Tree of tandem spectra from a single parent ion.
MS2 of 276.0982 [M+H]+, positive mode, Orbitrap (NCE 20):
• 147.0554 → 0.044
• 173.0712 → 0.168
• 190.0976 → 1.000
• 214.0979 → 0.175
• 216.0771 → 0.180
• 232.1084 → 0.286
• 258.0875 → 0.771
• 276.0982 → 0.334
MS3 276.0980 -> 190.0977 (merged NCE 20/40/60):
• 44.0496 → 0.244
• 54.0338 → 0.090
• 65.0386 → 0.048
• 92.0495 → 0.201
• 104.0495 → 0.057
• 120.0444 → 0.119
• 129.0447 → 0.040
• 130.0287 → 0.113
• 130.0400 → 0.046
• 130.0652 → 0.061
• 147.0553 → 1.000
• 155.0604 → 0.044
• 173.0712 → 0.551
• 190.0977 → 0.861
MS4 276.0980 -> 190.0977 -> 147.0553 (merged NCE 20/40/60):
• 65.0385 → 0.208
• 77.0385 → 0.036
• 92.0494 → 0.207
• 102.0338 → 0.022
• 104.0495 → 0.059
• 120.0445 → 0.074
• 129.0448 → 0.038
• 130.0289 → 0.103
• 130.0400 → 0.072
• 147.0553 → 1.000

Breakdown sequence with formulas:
C13H14N3O4+ -(C3H2O3)-> C10H12N3O+ -(C2H5N)-> C8H7N2O+
Deduce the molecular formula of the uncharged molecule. C13H13N3O4
Is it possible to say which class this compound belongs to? Diazanaphthalenes / Benzodiazines
Predicted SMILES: CC(NC(=O)CC(=O)O)c1nc(=O)c2ccccc2[nH]1
